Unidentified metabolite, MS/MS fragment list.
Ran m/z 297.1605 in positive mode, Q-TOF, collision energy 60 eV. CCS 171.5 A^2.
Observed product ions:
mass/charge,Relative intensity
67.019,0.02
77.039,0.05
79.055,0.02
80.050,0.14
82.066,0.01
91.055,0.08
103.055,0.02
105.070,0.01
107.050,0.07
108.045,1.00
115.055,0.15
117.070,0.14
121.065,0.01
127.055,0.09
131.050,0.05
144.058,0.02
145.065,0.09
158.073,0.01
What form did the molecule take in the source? [M+H]+
Suggest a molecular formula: C18H20N2O2
Proposed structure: Cc1[nH]ccc1C(=O)N1CCC2(CCc3ccccc3O2)C1
What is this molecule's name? 1'-(2-methyl-1H-pyrrole-3-carbonyl)-3,4-dihydrospiro[1-benzopyran-2,3'-pyrrolidine]
